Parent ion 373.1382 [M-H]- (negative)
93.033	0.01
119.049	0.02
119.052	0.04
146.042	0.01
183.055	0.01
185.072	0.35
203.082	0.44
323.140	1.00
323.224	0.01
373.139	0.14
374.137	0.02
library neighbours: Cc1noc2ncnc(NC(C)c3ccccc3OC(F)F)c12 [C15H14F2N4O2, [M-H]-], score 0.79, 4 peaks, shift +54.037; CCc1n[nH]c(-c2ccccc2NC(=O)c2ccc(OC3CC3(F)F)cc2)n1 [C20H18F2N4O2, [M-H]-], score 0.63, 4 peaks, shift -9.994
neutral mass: 374.1442
formula: C20H20F2N2O3
fragments: 323.140 C19H19N2O3-; 203.082 C11H11N2O2-; 185.072 C11H9N2O-
rdbe: 11
smiles: CC(NC(=O)c1ccccc1N1CCCC1=O)c1ccccc1OC(F)F
name: N-{1-[2-(difluoromethoxy)phenyl]ethyl}-2-(2-oxopyrrolidin-1-yl)benzamide
instrument: Bruker timsTOF Pro 2
collision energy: stepped 20/40/60 eV
ccs: 182.4
